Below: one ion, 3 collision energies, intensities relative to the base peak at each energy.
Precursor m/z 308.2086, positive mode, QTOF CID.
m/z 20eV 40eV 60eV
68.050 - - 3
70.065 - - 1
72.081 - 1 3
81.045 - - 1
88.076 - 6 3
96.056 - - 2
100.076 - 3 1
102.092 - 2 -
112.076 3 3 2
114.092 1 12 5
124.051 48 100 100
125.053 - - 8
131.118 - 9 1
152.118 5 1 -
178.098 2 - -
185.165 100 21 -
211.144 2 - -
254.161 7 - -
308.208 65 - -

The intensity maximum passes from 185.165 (C10H21N2O+) at low energy to 124.051 (C5H6N3O+) at high energy.
ADDUCT: [M+H]+
FORMULA: C15H25N5O2
SMILES: CN1CCOC(CN(CC2CC2)C(=O)c2cnn(C)c2N)C1
